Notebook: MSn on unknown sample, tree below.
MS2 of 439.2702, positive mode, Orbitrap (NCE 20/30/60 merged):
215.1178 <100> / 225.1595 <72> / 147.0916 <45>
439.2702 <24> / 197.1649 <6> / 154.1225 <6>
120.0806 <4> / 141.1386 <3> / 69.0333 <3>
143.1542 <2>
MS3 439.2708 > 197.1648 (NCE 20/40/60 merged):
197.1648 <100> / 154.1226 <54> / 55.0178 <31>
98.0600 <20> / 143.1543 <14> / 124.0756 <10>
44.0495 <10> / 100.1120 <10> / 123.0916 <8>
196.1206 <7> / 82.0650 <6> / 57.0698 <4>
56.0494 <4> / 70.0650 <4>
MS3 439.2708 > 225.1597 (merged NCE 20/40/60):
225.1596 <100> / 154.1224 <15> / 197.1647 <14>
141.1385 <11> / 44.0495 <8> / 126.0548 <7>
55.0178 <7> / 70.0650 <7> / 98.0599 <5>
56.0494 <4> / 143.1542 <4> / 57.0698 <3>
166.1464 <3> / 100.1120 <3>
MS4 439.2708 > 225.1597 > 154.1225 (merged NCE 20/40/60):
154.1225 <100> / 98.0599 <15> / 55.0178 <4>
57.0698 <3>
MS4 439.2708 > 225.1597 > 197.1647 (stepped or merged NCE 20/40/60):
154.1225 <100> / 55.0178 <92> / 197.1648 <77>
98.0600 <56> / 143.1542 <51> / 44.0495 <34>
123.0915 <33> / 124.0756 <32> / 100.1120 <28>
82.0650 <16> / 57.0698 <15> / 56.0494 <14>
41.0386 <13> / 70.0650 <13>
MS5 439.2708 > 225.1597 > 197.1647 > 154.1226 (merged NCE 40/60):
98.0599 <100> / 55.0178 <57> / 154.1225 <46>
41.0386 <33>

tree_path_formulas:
C25H35N4O3+ -(C14H14N2O2)-> C11H21N2O+
C25H35N4O3+ -(C13H14N2O)-> C12H21N2O2+ -(C3H5NO)-> C9H16NO+
C25H35N4O3+ -(C13H14N2O)-> C12H21N2O2+ -(CO)-> C11H21N2O+ -(C2H5N)-> C9H16NO+
The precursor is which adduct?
[M+H]+
What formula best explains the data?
C25H34N4O3
Q: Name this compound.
4-(4-BUTYLPIPERAZINE-1-CARBONYL)-1-(1-CYCLOPROPANECARBONYL-2,3-DIHYDRO-1H-INDOL-5-YL)PYRROLIDIN-2-ONE
Canonical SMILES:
CCCCN1CCN(C(=O)C2CC(=O)N(c3ccc4c(c3)CCN4C(=O)C3CC3)C2)CC1
